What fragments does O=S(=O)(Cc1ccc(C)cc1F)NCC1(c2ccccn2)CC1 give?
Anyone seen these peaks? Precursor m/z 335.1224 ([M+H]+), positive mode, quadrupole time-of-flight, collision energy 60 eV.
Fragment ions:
# high
103.055	117.058	123.061
# mid
77.040	97.046	132.081
# low
101.040	102.048
